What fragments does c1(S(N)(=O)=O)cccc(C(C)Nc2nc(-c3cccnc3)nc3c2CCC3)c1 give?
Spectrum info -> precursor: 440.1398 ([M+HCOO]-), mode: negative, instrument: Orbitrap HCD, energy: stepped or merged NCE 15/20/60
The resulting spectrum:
#Peak m/z	abundance	ion
61.9701	0.07	NOS-
63.9620	0.02	O2S-
79.9807	0.45	H2NO2S-
118.0658	0.02	C8H8N-
156.0120	0.06	C6H6NO2S-
182.0276	0.12	C8H8NO2S-
183.0354	0.06
184.0433	0.02	C8H10NO2S-
208.0749	0.08
209.0828	0.16	C12H9N4-
210.0907	0.03
211.0984	0.08	C12H11N4-
237.1143	0.05	C14H13N4-
299.1300	0.13	C19H15N4-
363.0921	0.09	C19H15N4O2S-
394.1343	1.00	C20H20N5O2S-
